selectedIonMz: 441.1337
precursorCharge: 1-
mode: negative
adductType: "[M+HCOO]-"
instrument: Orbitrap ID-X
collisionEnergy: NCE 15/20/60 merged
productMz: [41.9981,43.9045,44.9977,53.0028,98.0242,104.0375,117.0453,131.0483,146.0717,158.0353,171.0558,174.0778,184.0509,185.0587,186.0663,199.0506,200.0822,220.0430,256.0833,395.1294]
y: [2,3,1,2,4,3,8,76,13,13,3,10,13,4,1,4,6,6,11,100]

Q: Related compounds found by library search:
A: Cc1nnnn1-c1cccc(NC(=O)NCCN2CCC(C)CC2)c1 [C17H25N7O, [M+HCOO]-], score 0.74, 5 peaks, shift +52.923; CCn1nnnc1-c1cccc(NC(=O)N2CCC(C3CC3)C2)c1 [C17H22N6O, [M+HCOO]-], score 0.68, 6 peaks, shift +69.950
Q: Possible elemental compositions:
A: C14H21ClN10S (-1.2 ppm), C19H20N6O2S (-3.4 ppm), C13H18FN10O2P (+4.8 ppm); 86 CHNOPSFCl formulas within 5 ppm
Q: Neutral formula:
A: C19H20N6O2S
Q: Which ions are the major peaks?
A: 395.1294 C19H19N6O2S-, 256.0833 C12H10N5O2-, 220.0430 C11H10NO2S-
Q: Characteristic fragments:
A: 41.9981 = cyanate
Q: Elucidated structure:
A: Cn1nnnc1-c1cccc(NC(=O)CCC(=O)N2CCc3sccc3C2)c1
